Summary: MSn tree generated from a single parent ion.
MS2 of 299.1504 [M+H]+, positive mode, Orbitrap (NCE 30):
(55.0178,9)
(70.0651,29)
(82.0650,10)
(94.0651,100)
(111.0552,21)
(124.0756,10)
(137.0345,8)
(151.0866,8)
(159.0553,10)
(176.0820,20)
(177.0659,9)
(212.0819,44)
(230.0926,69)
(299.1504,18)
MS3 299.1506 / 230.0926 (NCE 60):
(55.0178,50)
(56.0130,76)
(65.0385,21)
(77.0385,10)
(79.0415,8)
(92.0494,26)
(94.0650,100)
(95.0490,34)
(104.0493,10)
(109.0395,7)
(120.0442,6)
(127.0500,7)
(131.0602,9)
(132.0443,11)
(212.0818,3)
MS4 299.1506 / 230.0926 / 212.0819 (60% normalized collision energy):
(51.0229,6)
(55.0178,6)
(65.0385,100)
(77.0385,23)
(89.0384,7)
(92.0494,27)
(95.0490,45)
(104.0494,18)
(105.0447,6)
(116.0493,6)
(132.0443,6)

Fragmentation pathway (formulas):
C16H19N4O2+, minus C4H7N gives C12H12N3O2+, minus H2O gives C12H10N3O+
{"formula": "C16H18N4O2", "smiles": "O=C(Cc1noc(C2CC23CCNC3)n1)Nc1ccccc1"}
